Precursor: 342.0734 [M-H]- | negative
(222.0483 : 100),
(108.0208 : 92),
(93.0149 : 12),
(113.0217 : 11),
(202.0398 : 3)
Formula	C14H15F2N3O3S
Fragments	222.0483 C10H6F2N3O-, 108.0208 C4H2N3O-, 93.0149 C6H2F-
Smiles	CCS(=O)(=O)CCn1ccc(NC(=O)c2cc(F)ccc2F)n1
Name	N-{1-[2-(ethanesulfonyl)ethyl]-1H-pyrazol-3-yl}-2,5-difluorobenzamide
Instrument	Bruker timsTOF Pro 2
Collision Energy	20/40/60 eV combined
Ccs	176.9
